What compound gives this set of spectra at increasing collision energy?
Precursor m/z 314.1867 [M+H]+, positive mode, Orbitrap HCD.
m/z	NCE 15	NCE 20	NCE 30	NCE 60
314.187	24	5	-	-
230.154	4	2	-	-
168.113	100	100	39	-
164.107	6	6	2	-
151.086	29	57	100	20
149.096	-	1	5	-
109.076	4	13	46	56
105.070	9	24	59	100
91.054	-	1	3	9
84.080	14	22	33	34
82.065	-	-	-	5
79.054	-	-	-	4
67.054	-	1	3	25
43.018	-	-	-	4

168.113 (C8H14N3O+) is most intense at low collision energy but is overtaken by 105.070 (C8H9+) at high collision energy.
fragments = 168.113 C8H14N3O+; 151.086 C8H11N2O+; 109.076 C6H9N2+; 105.070 C8H9+; 84.080 C5H10N+; 67.054 C5H7+
formula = C18H23N3O2
smiles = Cc1nc(C2(NC(=O)CC(C)c3ccccc3)CCCC2)no1
